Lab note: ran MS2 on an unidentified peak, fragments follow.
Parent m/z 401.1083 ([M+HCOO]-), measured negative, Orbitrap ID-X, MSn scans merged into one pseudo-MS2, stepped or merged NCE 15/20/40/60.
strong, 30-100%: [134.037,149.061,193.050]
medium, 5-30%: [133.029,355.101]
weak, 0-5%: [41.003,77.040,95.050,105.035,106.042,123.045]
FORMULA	C16H20O9
SMILES	COc1ccc(C=CC(=O)O)c(OC2OC(CO)C(O)C(O)C2O)c1
